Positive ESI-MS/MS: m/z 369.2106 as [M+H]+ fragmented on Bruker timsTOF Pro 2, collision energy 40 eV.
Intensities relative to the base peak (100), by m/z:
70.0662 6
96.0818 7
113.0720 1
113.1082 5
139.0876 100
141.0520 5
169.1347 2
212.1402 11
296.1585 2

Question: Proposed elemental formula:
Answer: C18H26F2N4O2
Question: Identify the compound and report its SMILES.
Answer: CC(NC(=O)NC1CCN(CC(=O)N(C)C)CC1)c1ccc(F)c(F)c1
Question: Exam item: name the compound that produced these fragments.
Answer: 2-[4-({[1-(3,4-difluorophenyl)ethyl]carbamoyl}amino)piperidin-1-yl]-N,N-dimethylacetamide
